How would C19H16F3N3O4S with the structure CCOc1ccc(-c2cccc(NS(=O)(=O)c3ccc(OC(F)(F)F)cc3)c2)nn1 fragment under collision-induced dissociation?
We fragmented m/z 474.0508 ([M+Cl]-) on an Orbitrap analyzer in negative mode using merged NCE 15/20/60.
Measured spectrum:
(84.9900, 57.9)
(185.0584, 9.1)
(186.0663, 17.2)
(214.0977, 14.3) = C12H12N3O-
(277.0850, 8.5)
(340.0252, 11.1)
(410.0428, 36.2) = C17H11F3N3O4S-
(438.0738, 100.0) = C19H15F3N3O4S-
